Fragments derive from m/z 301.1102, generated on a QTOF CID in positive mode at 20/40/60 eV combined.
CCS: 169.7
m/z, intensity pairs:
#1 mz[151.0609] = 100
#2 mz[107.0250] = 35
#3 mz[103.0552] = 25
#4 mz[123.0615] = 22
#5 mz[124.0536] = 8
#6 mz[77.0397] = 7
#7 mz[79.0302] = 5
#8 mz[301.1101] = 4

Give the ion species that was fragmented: [M+H]+
Uncharged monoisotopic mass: 300.1023
Precursor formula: C15H14FN4O2+
What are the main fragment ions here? 151.0609 C6H7N4O+; 123.0615 C8H8F+
So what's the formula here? C15H13FN4O2
IHD? 11
Write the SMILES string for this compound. Cc1noc2ncnc(NC3CCOc4ccc(F)cc43)c12
So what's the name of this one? N-(6-fluoro-3,4-dihydro-2H-1-benzopyran-4-yl)-3-methyl-[1,2]oxazolo[5,4-d]pyrimidin-4-amine
